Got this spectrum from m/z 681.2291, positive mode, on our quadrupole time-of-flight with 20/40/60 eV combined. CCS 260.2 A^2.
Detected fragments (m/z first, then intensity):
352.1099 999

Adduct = [2M+Na]+
Formula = C17H19N3O2S
